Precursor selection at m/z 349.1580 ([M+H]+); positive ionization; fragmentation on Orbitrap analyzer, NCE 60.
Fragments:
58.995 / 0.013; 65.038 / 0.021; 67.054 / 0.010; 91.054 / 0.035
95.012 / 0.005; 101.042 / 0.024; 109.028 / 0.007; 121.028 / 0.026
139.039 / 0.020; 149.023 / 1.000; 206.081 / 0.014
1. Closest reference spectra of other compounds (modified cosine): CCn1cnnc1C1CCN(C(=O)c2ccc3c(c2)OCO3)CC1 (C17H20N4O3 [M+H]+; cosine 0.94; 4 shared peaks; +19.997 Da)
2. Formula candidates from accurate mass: C18H24N2O3S (-0.1 ppm), C12H23F3N2O6 (-0.3 ppm), C10H20N8O6 (+0.4 ppm), C13H24F4N2O2S (+3.6 ppm); 37 CHNOPSFCl formulas within 5 ppm
3. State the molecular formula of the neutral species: C18H24N2O3S
4. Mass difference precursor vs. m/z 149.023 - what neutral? C10H20N2S
5. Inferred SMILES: O=C(c1ccc2c(c1)OCO2)N1CCCN(C2CCSCC2)CC1
